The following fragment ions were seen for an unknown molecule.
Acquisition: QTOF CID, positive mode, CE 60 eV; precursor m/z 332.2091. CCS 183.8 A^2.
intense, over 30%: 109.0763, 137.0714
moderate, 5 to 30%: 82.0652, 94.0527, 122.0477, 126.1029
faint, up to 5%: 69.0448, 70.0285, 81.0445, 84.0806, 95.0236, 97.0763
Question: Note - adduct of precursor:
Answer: [M+H]+
Question: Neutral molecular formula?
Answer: C17H25N5O2
Question: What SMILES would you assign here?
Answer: CC(C)c1nc(C(=O)N2CCCC(c3noc(C(C)C)n3)C2)c[nH]1
